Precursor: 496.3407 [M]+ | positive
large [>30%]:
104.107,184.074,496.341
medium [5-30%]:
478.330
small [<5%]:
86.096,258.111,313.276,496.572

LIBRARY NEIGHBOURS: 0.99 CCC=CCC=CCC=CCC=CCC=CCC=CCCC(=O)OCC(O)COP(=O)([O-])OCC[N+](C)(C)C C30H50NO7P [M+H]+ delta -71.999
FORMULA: C24H51NO7P+
PRECURSOR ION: C24H51NO7P+
FRAGMENTS: 478.330 C24H49NO6P+; 184.074 C5H15NO4P+; 104.107 C5H14NO+
DIAGNOSTIC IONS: 184.074 = phosphocholine head group, 104.107 = choline
CLASS: Glycerophospholipids / Glycerophosphocholines
GROUPS: ester; alcohol; quaternary ammonium; phosphate; long alkyl chain
SMILES: C[N+](C)(C)CCOP(=O)(O)OCC(O)COC(=O)CCCCCCCCCCCCCCC
INSTRUMENT: Orbitrap ID-X
COLLISION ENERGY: NCE 20%
